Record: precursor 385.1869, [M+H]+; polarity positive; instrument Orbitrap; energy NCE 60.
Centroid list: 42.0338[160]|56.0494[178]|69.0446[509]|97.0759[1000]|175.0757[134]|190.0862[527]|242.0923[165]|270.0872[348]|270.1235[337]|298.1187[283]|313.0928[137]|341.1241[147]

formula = C20H24N4O4
smiles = CCn1c(=O)c2c(nc(C=Cc3ccc(OC)c(OC)c3)n2C)n(CC)c1=O
name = Istradefylline
